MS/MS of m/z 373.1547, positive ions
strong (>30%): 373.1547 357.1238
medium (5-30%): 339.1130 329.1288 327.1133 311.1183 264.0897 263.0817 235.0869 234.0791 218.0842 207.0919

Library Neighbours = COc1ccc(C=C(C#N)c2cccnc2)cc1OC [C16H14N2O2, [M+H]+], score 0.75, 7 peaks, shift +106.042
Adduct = [M+H]+
Neutral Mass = 372.1474
Candidate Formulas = C23H20N2O3 (+0.1 ppm), C16H25F4O3P (-0.9 ppm), C10H23Cl2FN10 (+1.6 ppm), C16H20N8OS (-1.8 ppm); 50 CHNOPSFCl formulas within 5 ppm
Formula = C23H20N2O3
Smiles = COc1cc2nccc(Nc3cccc(Oc4ccccc4)c3)c2cc1OC
Instrument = Orbitrap ID-X, MSn scans merged into one pseudo-MS2
Collision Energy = NCE 20/40/60 merged
